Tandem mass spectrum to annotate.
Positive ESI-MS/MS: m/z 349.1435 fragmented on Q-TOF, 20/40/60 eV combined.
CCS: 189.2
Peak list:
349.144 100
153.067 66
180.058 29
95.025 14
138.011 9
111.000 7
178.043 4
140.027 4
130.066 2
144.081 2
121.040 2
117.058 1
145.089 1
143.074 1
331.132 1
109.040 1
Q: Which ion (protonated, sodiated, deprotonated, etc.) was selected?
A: [M+H]+
Q: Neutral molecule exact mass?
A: 348.1353
Q: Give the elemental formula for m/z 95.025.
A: C4H3N2O+
Q: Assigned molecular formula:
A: C17H21ClN4O2
Q: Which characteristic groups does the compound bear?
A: amide; methoxy; aniline nitrogen; benzene ring; pyrrolidine; pyrazole; aryl chloride
Q: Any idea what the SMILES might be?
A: COCCn1ccc(C(=O)NC2CCN(c3ccc(Cl)cc3)C2)n1
Q: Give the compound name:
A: N-[1-(4-chlorophenyl)pyrrolidin-3-yl]-1-(2-methoxyethyl)-1H-pyrazole-3-carboxamide
